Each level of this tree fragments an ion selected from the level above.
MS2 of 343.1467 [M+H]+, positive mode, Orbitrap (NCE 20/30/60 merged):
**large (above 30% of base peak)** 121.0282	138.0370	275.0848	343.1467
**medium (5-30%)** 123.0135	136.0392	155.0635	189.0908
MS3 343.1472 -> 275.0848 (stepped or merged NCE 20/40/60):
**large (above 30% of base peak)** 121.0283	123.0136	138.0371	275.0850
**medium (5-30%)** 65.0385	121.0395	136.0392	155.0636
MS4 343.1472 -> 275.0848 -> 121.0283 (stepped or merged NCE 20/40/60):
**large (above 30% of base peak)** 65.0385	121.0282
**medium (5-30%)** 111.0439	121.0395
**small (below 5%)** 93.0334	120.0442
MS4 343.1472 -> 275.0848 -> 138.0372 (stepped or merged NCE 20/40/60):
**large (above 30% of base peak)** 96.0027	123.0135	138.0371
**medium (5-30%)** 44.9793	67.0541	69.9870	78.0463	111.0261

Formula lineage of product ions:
C19H23N2O2S+ -(C5H8)-> C14H15N2O2S+ -(C7H10N2S)-> C7H5O2+
C19H23N2O2S+ -(C5H8)-> C14H15N2O2S+ -(C7H7NO2)-> C7H8NS+
Q: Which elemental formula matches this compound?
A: C19H22N2O2S
Q: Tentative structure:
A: CCc1ccc(C=NNC(=O)c2ccc(OC3CCCC3)cc2)s1
